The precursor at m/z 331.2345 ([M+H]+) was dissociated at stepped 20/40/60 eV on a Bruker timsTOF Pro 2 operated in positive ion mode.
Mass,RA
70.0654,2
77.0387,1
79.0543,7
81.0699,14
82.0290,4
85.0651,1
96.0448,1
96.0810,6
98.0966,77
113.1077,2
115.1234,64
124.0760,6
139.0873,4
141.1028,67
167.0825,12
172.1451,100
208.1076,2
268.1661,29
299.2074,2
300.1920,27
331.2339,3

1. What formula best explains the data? C15H30N4O4
2. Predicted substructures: methoxy, urea, piperidine
3. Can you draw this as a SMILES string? CNC(=O)NCC1CCCCN1C(=O)NC(CCOC)COC
